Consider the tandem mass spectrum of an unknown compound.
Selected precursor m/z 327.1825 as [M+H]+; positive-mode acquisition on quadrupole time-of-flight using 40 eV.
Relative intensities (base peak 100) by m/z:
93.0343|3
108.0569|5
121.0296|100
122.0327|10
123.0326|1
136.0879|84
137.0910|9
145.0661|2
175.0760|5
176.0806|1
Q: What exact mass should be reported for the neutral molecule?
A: 326.1743
Q: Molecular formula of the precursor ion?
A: C18H23N4O2+
Q: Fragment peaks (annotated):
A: 175.0760 C11H11O2+, 136.0879 C7H10N3+, 121.0296 C7H5O2+, 108.0569 C5H6N3+, 93.0343 C6H5O+
Q: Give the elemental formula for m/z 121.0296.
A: C7H5O2+
Q: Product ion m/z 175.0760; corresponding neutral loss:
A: C7H12N4
Q: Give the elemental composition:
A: C18H22N4O2
Q: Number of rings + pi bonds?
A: 10
Q: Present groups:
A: amide, benzene ring
Q: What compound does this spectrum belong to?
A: 4-(cyclopropylmethoxy)-N-(2-{5H,6H,7H-pyrrolo[2,1-c][1,2,4]triazol-3-yl}ethyl)benzamide
Q: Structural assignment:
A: n1nc(CCNC(=O)c2ccc(OCC3CC3)cc2)n2c1CCC2
